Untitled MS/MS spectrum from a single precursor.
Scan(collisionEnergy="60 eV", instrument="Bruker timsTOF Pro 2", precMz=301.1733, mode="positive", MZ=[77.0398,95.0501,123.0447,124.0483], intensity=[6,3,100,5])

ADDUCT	[M+H]+
FORMULA	C15H22F2N2O2
GROUPS	amide, tertiary amine, piperazine, furan
SMILES	C1(CC)CN(C(=O)c2occ(C)c2C)CCN1CC(F)F
